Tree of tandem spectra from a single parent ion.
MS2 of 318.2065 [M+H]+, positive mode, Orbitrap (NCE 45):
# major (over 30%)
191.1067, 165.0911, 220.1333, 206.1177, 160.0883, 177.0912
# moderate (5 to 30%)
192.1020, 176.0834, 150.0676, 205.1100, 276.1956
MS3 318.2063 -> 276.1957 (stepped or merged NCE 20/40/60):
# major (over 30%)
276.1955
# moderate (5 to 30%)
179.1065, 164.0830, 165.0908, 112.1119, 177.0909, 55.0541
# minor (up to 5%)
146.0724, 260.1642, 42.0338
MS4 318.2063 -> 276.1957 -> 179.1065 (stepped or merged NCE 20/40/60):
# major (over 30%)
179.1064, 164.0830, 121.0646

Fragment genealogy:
C19H28NO3+ -(C2H2O)-> C17H26NO2+ -(C6H11N)-> C11H15O2+
- Which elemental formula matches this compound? C19H27NO3
- What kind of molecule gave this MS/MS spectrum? Organoheterocyclic compounds / Tetrahydroisoquinolines
- Structure, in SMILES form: COc1cc2c(cc1OC)C1CC(=O)C(CC(C)C)CN1CC2
- Name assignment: Tetrabenazine
